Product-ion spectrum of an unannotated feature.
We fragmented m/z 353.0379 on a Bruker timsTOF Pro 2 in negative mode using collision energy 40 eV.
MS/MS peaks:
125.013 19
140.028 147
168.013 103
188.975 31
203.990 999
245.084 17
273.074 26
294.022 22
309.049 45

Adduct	[M-H]-
Formula	C15H15ClN2O4S
Smiles	Cc1cccnc1CNS(=O)(=O)c1cc(C)c(Cl)c(C(=O)O)c1
Name	2-chloro-3-methyl-5-{[(3-methylpyridin-2-yl)methyl]sulfamoyl}benzoic acid
